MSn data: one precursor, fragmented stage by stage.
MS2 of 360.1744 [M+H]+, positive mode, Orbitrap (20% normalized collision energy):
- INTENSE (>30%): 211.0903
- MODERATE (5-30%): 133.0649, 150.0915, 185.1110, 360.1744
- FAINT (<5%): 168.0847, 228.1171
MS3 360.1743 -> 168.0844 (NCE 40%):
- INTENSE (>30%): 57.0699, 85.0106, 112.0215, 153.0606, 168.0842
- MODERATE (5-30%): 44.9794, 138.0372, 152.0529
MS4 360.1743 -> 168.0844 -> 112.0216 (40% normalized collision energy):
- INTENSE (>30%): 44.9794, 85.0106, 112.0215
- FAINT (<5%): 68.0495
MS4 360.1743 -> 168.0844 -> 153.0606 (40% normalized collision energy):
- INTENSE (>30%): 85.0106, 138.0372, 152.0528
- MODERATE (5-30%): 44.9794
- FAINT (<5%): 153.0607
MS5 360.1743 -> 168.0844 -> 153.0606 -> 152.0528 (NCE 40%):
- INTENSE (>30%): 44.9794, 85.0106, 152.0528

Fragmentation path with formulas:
C19H26N3O2S+ -(C10H12N2O2)-> C9H14NS+ -(C4H8)-> C5H6NS+
C19H26N3O2S+ -(C10H12N2O2)-> C9H14NS+ -(CH3)-> C8H11NS+ -(H)-> C8H10NS+
FORMULA	C19H25N3O2S
SMILES	CC(C)(C)c1nc(CCNC(=O)NC2c3ccccc3CC2O)cs1
